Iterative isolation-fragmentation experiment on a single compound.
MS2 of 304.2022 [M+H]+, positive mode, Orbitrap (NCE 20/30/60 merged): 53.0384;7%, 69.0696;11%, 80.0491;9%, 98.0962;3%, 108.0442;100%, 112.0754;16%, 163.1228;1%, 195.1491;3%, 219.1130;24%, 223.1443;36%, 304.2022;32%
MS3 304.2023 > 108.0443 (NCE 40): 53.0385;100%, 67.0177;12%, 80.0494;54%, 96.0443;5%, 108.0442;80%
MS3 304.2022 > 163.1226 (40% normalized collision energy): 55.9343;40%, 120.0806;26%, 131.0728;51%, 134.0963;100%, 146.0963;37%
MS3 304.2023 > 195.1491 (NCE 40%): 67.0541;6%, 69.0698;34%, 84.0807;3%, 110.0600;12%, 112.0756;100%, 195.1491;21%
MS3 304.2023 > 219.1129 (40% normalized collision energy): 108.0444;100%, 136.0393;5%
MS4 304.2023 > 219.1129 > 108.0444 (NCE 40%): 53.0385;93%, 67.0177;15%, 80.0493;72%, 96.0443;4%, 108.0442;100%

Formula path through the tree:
C17H26N3O2+ -(C11H20N2O)-> C6H6NO+
C17H26N3O2+ -(C7H11NO2)-> C10H15N2+
C17H26N3O2+ -(C6H7NO)-> C11H19N2O+
C17H26N3O2+ -(C5H11N)-> C12H15N2O2+ -(C6H9NO)-> C6H6NO+
Q: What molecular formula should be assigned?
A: C17H25N3O2
Q: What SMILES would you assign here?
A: Cn1cccc1C(=O)N1CCC(C(=O)N2CCCCC2)CC1
